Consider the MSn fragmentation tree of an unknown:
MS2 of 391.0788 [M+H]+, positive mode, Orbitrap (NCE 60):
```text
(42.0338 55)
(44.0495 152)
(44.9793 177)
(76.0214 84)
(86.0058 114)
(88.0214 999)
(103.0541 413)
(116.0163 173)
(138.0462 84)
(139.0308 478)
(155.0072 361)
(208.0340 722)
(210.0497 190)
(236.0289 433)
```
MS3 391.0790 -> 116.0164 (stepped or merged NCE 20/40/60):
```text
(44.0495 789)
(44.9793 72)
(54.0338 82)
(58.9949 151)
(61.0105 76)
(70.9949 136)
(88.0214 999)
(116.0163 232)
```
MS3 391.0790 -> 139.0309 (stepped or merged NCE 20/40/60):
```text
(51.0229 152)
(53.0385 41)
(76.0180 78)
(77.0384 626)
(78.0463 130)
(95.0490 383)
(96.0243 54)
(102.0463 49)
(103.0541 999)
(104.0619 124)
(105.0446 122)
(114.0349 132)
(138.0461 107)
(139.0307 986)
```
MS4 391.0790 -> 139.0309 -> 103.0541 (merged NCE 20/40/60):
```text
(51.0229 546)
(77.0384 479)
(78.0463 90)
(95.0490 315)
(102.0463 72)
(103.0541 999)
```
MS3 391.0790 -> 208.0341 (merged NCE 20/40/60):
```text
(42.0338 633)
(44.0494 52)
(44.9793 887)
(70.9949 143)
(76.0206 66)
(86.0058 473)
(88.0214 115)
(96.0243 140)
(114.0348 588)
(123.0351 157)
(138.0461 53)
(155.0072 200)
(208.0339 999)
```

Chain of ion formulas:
C18H17ClFN4OS+ -(C10H9FN4OS)-> C8H8Cl+ -(ClH)-> C8H7+
C18H17ClFN4OS+ -(C9H10ClNO)-> C9H7FN3S+
Provide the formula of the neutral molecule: C18H16ClFN4OS
Record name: N-[2-(4-chlorophenyl)ethyl]-2-[(5-fluoropyridin-2-yl)amino]-4-methyl-1,3-thiazole-5-carboxamide
SMILES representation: Cc1nc(Nc2ccc(F)cn2)sc1C(=O)NCCc1ccc(Cl)cc1
